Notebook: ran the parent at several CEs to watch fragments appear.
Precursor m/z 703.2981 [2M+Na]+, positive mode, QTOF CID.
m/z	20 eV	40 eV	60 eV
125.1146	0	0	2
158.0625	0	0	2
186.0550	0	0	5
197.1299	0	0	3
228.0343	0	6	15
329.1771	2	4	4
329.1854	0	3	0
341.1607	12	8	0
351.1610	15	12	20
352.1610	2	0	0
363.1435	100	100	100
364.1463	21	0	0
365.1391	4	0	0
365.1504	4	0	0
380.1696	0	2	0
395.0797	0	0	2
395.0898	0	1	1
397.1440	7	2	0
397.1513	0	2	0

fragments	363.1435 C18H20N4NaO3+
formula	C18H20N4O3
smiles	COc1nc(C(=O)N2CCC3C(C2)NC(=O)N3C)cc2ccccc12
name	(3aR,7aS)-5-(1-methoxyisoquinoline-3-carbonyl)-1-methyl-octahydro-1H-imidazo[4,5-c]pyridin-2-one
